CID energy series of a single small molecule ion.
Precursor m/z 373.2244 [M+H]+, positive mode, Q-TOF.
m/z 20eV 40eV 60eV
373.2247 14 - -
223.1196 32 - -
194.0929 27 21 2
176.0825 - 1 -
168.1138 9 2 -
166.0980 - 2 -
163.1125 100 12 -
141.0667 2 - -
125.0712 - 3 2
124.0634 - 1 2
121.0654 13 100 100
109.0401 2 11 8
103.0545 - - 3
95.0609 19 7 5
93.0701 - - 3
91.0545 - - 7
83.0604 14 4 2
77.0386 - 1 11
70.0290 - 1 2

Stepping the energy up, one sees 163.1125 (C11H15O+) lose its lead to 121.0654 (C8H9O+).
Q: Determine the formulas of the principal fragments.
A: 223.1196 C10H15N4O2+, 194.0929 C9H12N3O2+, 163.1125 C11H15O+, 121.0654 C8H9O+, 109.0401 C5H5N2O+, 95.0609 C5H7N2+, 83.0604 C4H7N2+, 77.0386 C6H5+
Q: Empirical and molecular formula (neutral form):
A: C20H28N4O3
Q: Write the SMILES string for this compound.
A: CCCOc1ccc(CNC(=O)N2CCOC(c3cnn(C)c3)C2)c(C)c1
